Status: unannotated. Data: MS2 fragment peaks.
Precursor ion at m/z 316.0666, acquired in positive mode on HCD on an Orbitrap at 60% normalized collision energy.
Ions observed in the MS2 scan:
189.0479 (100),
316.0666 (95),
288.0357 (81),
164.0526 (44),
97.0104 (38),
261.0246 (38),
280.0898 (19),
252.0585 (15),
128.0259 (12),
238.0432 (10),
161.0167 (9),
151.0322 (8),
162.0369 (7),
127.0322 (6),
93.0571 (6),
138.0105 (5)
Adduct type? [M+H]+. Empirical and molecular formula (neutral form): C16H14ClN3S. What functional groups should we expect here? aniline nitrogen, benzene ring, thiophene, pyrimidine, aryl chloride. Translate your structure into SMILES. Clc1cccc(Nc2ncnc3sc4c(c23)CCCC4)c1.
